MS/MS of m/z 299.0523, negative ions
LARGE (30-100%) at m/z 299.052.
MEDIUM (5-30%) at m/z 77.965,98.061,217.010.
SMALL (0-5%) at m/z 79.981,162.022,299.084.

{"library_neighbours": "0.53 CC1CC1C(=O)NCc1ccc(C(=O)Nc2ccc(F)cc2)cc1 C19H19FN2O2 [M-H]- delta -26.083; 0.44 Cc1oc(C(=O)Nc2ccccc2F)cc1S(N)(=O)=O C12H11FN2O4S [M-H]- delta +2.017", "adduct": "[M-H]-", "neutral_mass": "300.0602", "candidate_formulas": "C10H18FO5PS (-0.3 ppm), C12H16N2O3S2 (-2.2 ppm), C9H17O9P (-4.8 ppm); 30 CHNOPSFCl formulas within 5 ppm", "formula": "C12H16N2O3S2", "fragments": "217.010 C7H9N2O2S2-, 98.061 C5H8NO-, 79.981 H2NO2S-, 77.965 NO2S-", "smiles": "O=C(CC1CC1)NS(=O)(=O)N1CCc2sccc2C1", "instrument": "Orbitrap ID-X", "collision_energy": "NCE 20"}
